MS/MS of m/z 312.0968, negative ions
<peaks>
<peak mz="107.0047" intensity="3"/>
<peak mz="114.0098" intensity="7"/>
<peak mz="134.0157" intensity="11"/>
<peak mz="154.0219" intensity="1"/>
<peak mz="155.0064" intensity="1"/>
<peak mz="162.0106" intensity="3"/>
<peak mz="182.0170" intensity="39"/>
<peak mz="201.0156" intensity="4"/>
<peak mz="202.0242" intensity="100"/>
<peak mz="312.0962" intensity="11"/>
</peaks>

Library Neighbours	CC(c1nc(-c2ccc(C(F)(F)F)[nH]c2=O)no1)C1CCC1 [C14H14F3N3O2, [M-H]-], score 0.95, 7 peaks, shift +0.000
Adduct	[M-H]-
Formula	C14H14F3N3O2
Fragments	202.0242 C7H3F3N3O-; 182.0170 C7H2F2N3O-
Smiles	CC(Cc1nc(-c2ccc(C(F)(F)F)[nH]c2=O)no1)C1CC1
Instrument	Bruker timsTOF Pro 2
Collision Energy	20/40/60 eV combined
Ccs	172.9
